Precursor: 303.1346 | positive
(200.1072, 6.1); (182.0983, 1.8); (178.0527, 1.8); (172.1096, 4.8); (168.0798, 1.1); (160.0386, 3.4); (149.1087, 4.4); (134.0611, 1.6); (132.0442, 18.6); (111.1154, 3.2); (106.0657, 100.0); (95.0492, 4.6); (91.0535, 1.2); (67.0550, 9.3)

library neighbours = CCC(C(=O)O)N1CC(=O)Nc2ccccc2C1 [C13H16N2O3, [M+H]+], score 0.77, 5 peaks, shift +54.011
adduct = [M+H]+
formula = C16H18N2O4
fragments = 200.1072 C13H14NO+; 132.0442 C8H6NO+; 106.0657 C7H8N+; 95.0492 C6H7O+; 67.0550 C5H7+
smiles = O=C(O)CNC(=O)Cc1ccc(NC(=O)C2CC=CC2)cc1
instrument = Bruker timsTOF Pro 2
collision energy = 40 eV
ccs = 180.3
